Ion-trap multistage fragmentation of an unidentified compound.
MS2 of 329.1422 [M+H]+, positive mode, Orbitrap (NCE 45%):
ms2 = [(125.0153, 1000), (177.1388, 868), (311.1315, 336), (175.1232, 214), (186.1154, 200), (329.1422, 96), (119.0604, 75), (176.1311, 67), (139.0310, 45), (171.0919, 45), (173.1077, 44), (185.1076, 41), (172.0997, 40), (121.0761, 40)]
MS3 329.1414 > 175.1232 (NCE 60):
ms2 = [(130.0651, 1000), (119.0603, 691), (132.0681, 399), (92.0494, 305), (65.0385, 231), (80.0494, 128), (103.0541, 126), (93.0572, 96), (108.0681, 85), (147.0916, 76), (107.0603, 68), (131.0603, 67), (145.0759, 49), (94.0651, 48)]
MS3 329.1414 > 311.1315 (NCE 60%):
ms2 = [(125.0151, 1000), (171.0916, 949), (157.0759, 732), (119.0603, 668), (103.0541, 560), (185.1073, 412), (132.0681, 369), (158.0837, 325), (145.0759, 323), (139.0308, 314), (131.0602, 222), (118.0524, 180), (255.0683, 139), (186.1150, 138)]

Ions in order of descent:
C19H22ClN2O+ -(C8H7ClO)-> C11H15N2+
C19H22ClN2O+ -(H2O)-> C19H20ClN2+
FORMULA	C19H21ClN2O
SMILES	O=C(Cc1ccc(Cl)cc1)Nc1ccccc1N1CCCCC1
